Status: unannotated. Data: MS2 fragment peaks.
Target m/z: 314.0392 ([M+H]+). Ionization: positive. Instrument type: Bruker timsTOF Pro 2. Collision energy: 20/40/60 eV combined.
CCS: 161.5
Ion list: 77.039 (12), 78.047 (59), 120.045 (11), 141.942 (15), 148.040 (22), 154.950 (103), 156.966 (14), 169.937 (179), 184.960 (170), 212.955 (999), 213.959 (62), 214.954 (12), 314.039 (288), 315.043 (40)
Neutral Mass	313.0314
Precursor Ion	C13H17BrNO3+
Fragments	212.955 C8H6BrO2+, 184.960 C7H6BrO+, 169.937 C6H3BrO+, 154.950 C6H4Br+, 78.047 C6H6+
Formula	C13H16BrNO3
Rdbe	6
Groups	amide; methoxy; benzene ring; aryl bromide
Smiles	CCOC1CN(C(=O)c2cc(OC)ccc2Br)C1
Name	1-(2-bromo-5-methoxybenzoyl)-3-ethoxyazetidine
